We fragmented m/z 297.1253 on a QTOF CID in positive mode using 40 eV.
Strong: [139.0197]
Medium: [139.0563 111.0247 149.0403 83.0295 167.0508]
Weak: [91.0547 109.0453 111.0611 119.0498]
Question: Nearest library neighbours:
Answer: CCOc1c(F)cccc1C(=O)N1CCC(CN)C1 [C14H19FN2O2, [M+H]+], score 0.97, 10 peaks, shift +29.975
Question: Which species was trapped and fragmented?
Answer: [M+H]+
Question: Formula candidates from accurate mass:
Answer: C14H17FN2O4 (+2.7 ppm), C10H22ClN4O2P (+3.8 ppm), C8H18FN6O3P (+6.1 ppm), C12H17ClN6O (+9.4 ppm); 32 CHNOPSFCl formulas within 10 ppm
Question: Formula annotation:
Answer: C14H17FN2O4
Question: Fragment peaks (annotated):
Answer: 167.0508 C9H8FO2+; 149.0403 C9H6FO+; 139.0563 C8H8FO+; 139.0197 C7H4FO2+; 111.0247 C6H4FO+; 109.0453 C7H6F+; 91.0547 C7H7+; 83.0295 C5H4F+
Question: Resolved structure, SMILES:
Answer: CCOc1c(F)cccc1C(=O)N1CCC(O)(C(N)=O)C1
